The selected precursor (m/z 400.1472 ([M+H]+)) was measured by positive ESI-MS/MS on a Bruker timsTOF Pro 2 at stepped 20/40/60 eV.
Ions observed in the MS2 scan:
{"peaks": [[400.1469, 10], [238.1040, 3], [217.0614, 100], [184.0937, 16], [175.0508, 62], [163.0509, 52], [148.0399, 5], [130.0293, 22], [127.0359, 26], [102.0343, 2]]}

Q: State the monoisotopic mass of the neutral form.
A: 399.1394
Q: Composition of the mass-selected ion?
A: C21H20F2N3O3+
Q: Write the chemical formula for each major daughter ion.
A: 238.1040 C13H14F2NO+, 217.0614 C11H9N2O3+, 184.0937 C10H12F2N+, 127.0359 C7H5F2+
Q: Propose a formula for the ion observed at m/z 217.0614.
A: C11H9N2O3+
Q: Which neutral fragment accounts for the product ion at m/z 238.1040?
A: C8H6N2O2
Q: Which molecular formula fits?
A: C21H19F2N3O3
Q: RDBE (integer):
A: 13
Q: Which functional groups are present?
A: amide; benzene ring; aryl fluoride
Q: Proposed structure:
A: c1(=O)c2ccccc2c(=O)[nH]n1CCC(=O)N(Cc1c(F)cccc1F)C1CC1
